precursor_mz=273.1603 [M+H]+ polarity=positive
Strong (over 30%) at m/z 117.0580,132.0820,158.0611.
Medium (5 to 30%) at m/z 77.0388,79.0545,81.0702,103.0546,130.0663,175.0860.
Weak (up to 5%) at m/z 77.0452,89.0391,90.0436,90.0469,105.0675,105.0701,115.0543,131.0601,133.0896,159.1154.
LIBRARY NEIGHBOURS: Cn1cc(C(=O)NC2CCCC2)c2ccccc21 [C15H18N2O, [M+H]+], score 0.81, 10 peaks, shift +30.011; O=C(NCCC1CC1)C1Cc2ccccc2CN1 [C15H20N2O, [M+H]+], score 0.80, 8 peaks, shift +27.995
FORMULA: C16H20N2O2
PRECURSOR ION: C16H21N2O2+
FRAGMENTS: 175.0860 C10H11N2O+, 158.0611 C10H8NO+, 132.0820 C9H10N+, 130.0663 C9H8N+, 117.0580 C8H7N+, 81.0702 C6H9+, 79.0545 C6H7+, 77.0388 C6H5+
GROUPS: amide, alcohol, benzene ring, indole
SMILES: Cc1ccc2[nH]c(C(=O)NC3CCC(O)CC3)cc2c1
INSTRUMENT: Bruker timsTOF Pro 2
COLLISION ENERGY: stepped 20/40/60 eV
CCS: 171.4
